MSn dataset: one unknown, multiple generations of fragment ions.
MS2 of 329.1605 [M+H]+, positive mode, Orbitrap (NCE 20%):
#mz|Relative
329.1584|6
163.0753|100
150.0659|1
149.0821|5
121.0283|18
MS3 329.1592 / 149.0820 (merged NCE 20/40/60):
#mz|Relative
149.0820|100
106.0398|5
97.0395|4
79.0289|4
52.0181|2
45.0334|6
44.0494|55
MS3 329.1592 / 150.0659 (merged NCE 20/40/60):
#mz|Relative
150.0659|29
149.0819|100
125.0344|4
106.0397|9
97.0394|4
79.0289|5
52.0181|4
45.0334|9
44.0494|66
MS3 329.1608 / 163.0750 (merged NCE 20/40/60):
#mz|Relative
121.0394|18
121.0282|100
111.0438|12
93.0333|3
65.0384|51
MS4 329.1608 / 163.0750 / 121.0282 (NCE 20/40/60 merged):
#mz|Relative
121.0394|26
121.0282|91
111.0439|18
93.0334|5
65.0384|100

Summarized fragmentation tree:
C17H21N4O3+, minus C10H12O3 gives C7H9N4+
C17H21N4O3+, minus C10H13NO2 gives C7H8N3O+
C17H21N4O3+, minus C7H10N4O gives C10H11O2+, minus C3H6 gives C7H5O2+
formula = C17H20N4O3
smiles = CC(C)Oc1ccc(C(=O)NCCNC(=O)c2cnccn2)cc1
